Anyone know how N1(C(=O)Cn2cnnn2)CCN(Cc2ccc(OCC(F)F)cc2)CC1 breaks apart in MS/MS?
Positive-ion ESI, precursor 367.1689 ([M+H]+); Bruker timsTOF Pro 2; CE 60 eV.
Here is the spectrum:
ABUNDANT [above 30% of base peak]: 107.049 [C7H7O+], 171.062 [C9H9F2O+]
LESS ABUNDANT [5-30%]: 77.039 [C6H5+]
LOW ABUNDANCE [below 5%]: 65.021 [C2H3F2+], 79.055 [C6H7+]
